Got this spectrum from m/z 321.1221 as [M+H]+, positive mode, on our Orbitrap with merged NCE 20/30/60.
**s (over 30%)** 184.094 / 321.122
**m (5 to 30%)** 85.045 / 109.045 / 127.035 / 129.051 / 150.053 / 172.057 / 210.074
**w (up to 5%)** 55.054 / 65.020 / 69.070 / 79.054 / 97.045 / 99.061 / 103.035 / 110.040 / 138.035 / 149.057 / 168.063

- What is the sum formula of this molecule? C14H16F4N2O2
- Which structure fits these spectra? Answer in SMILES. O=C(Nc1cccc(F)c1)N1CCC(C(O)C(F)(F)F)CC1
